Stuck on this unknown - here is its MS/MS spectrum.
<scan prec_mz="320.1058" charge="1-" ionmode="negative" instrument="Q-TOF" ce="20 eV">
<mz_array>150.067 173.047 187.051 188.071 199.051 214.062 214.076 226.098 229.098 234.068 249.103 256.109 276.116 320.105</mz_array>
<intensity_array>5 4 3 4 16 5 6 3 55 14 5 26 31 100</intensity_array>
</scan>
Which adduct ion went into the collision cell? [M-H]-. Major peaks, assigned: 276.116 C14H15FN3O2-; 256.109 C14H14N3O2-; 199.051 C11H7N2O2-. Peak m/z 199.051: C11H7N2O2-. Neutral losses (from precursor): CO2 (carbon dioxide) to 276.116. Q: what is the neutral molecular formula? C15H16FN3O4. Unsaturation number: 9. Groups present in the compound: carboxylic acid, amide, methoxy, benzene ring, pyrazole, aryl fluoride. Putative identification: 2-[4-(2-fluoro-4-methoxybenzamido)-1H-pyrazol-1-yl]-2-methylpropanoic acid. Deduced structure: COc1ccc(C(=O)Nc2cnn(C(C)(C)C(=O)O)c2)c(F)c1.
